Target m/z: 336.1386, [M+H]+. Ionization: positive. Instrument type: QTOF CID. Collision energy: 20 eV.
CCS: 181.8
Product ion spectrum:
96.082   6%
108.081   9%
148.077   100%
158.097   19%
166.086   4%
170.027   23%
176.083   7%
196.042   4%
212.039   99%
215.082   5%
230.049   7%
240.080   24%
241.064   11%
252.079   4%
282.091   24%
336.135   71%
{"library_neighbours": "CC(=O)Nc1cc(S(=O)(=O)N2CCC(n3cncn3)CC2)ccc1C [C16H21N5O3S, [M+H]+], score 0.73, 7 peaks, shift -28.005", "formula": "C16H21N3O3S", "fragments": "282.091 C12H16N3O3S+; 212.039 C9H10NO3S+; 148.077 C9H10NO+", "smiles": "c1(NC(C)=O)cc(S(=O)(=O)N(CCC#N)CC2CC2)ccc1C"}
